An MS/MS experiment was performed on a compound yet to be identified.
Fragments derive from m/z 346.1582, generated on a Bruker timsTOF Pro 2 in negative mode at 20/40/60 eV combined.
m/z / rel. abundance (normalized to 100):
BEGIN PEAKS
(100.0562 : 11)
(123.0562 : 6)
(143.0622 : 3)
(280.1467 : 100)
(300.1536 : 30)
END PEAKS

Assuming [M+HCOO]-, subtracting the adduct gives 346.1582 - 44.9982 = 301.1600 Da for the neutral.
Taking C14H21F2N3O2 from the 20 candidates at 10 ppm (-0.6 ppm error, RDBE 5).
Interpreting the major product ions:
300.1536 C14H20F2N3O2-, loss of formic acid from the adduct (CH2O2)
280.1467 C14H19FN3O2-, loss of CH3FO2
143.0622 C6H8FN2O-, loss of C9H14FNO3
123.0562 C6H7N2O-, loss of C9H15F2NO3
100.0562 C5H7FN-, loss of C10H15FN2O4
The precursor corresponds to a C14H21F2N3O2 species with structure CCc1noc(CC)c1CNC(=O)N1CCCC1C(F)F.
